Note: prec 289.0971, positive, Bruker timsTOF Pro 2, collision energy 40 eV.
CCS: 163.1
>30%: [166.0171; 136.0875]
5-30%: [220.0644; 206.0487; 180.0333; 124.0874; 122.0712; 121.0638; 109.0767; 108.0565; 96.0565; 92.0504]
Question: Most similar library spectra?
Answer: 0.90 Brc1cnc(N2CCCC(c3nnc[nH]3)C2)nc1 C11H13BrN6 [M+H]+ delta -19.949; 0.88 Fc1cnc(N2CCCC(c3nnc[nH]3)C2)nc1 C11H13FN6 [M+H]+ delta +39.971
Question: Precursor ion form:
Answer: [M+H]+
Question: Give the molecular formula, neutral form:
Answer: C13H13ClN6
Question: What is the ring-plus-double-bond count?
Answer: 10
Question: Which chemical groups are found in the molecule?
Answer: nitrile; pyridine; piperidine; aryl chloride
Question: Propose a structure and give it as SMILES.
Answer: c1cc(Cl)c(C#N)nc1N1CCCC(c2nnc[nH]2)C1
Question: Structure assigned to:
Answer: 3-chloro-6-[3-(4H-1,2,4-triazol-3-yl)piperidin-1-yl]pyridine-2-carbonitrile
